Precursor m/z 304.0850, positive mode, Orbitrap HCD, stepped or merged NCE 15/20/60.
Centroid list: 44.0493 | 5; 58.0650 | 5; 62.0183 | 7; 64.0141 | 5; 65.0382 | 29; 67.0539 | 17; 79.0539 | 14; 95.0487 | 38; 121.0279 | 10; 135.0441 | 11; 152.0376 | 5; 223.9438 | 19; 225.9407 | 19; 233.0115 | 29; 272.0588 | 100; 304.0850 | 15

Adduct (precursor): [M+H]+
Suggest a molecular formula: C12H17NO6S
Any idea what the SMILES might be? COCCN(C)S(=O)(=O)c1ccc(C(=O)O)cc1OC
